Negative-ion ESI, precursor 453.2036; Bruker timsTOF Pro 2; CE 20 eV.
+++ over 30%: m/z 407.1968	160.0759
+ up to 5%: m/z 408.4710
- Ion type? [M+HCOO]-
- Calc. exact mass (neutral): 408.2049
- Precursor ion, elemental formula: C25H29N2O6-
- Assign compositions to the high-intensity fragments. 407.1968 C24H27N2O4-, 160.0759 C10H10NO-
- Give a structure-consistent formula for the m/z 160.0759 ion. C10H10NO-
- Detected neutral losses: CH2O2 (formic acid from the adduct) to 407.1968
- Give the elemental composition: C24H28N2O4
- In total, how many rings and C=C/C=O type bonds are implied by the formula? 12
- Key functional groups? amide; lactam; methoxy; benzene ring
- Best-matching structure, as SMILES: COc1ccc(C2(CNC(=O)C3CN(C)C(=O)c4ccccc43)CCOCC2)cc1
